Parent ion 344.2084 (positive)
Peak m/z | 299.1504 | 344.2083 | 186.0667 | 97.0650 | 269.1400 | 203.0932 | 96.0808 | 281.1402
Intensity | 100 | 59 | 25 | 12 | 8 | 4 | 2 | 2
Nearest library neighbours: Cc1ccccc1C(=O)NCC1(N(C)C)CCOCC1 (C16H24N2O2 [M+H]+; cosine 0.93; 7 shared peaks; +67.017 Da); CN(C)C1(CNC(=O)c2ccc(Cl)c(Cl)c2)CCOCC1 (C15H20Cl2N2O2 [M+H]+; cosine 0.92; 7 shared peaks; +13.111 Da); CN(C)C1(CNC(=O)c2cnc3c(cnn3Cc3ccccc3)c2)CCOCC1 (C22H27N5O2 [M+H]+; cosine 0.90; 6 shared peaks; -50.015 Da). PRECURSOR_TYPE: [M+H]+. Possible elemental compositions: C18H25N5O2 (+0.9 ppm), C14H30FNO7 (+1.4 ppm), C10H26FN7O5 (+9.3 ppm); 28 CHNOPSFCl formulas within 10 ppm. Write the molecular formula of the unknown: C18H25N5O2. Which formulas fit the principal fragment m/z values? 299.1504 C16H19N4O2+; 269.1400 C15H17N4O+; 203.0932 C10H11N4O+; 186.0667 C10H8N3O+; 97.0650 C6H9O+. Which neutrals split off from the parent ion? C2H7N (dimethylamine or ethylamine) to 299.1504. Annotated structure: c1c(C(=O)NCC2(N(C)C)CCOCC2)cccc1-c1n[nH]c(C)n1. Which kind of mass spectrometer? Bruker timsTOF Pro 2. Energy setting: 20 eV. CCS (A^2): 189.6.
